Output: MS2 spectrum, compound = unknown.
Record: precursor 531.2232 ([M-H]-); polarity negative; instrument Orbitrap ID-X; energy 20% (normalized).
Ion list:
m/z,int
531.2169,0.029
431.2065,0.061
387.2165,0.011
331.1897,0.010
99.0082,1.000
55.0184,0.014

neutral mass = 532.2308
precursor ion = C28H35O10-
formula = C28H36O10
groups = carboxylic acid, ester, lactone
name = Dehydroandrographolide succinate
smiles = C=C1CCC2C(C)(COC(=O)CCC(=O)O)C(OC(=O)CCC(=O)O)CCC2(C)C1C=CC1=CCOC1=O
